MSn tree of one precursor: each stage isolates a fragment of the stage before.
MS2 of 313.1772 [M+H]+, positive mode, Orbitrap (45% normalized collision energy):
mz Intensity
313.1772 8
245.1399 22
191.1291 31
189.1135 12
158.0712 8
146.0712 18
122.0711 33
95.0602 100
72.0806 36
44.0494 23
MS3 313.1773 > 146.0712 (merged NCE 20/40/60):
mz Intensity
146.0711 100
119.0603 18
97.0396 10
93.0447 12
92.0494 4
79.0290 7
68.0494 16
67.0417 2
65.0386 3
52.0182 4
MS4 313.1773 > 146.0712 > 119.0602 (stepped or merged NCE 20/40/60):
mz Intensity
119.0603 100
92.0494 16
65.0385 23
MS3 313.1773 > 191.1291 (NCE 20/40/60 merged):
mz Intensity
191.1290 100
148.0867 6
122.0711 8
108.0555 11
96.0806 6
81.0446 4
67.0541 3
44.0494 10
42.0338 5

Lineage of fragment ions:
C16H21N6O+ -(C8H13N3O)-> C8H8N3+ -(CHN)-> C7H7N2+
C16H21N6O+ -(C6H6N2O)-> C10H15N4+
Formula: C16H20N6O
Smiles: N1(c2ncccn2)CC2CN(C(=O)C(C)n3cccn3)CC2C1
